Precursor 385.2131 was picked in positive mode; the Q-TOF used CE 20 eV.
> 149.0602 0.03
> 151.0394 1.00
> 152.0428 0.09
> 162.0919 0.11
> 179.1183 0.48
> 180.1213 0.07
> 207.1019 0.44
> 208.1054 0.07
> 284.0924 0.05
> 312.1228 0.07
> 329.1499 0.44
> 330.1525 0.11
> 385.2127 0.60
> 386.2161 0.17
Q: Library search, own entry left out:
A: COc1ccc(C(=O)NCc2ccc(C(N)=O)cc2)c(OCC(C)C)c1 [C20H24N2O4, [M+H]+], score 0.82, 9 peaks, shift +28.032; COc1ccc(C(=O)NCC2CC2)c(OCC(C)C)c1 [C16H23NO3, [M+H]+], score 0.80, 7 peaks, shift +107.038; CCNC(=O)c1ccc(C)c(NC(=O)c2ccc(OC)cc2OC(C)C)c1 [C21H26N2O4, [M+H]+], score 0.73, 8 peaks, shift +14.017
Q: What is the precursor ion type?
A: [M+H]+
Q: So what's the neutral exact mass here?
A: 384.2049
Q: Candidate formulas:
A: C17H31F3N2O2S (0.0 ppm), C25H27F3 (-1.7 ppm), C22H28N2O4 (+2.4 ppm), C19H32ClF3O2 (+4.0 ppm); 65 CHNOPSFCl formulas within 10 ppm
Q: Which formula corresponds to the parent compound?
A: C22H28N2O4
Q: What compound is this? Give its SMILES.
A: COc1ccc(C(=O)NCc2ccc(C(=O)N(C)C)cc2)c(OCC(C)C)c1
